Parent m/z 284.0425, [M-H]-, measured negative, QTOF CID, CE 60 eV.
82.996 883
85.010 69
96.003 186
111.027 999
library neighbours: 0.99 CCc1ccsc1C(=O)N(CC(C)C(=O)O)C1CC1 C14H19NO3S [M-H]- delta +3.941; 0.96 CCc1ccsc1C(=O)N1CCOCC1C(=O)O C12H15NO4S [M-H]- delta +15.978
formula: C12H15NO3S2
fragments: 111.027 C6H7S-, 96.003 C5H4S-, 82.996 C4H3S-
groups: carboxylic acid, amide, thioether, thiophene
smiles: CCc1ccsc1C(=O)NC1(C(=O)O)CCSC1
